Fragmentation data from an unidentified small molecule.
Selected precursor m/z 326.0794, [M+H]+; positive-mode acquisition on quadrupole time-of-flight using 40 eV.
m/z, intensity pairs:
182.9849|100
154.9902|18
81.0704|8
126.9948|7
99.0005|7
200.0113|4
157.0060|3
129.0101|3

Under [M+H]+, neutral M equals 326.0794 - 1.0073 = 325.0721 Da.
10 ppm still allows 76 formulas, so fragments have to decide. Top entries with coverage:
C15H16ClNO5 +1.3 ppm, 100%
C14H16NO6P +1.8 ppm, 100%
C9H11F4N7S -3.5 ppm, 100%
The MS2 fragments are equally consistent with C15H16ClNO5 and with C14H16NO6P; C15H16ClNO5 is the formula (+1.3 ppm, RDBE 8).
Formulas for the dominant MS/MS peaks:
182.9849 C8H4ClO3+, loss of C7H13NO2
154.9902 C7H4ClO2+, loss of C8H13NO3
126.9948 C6H4ClO+, loss of C9H13NO4
99.0005 C5H4Cl+, loss of C10H13NO5
81.0704 C6H9+, loss of C9H8ClNO5
Here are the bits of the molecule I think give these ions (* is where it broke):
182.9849 *C(=O)c1cc(Cl)c2c(c1)OCO2
154.9902 *c1cc(Cl)c2c(c1)OCO2
81.0704 *C1CCC(*)CC1
All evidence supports C15H16ClNO5 with the connectivity O=C(NC1CCC(C(=O)O)CC1)c1cc(Cl)c2c(c1)OCO2.
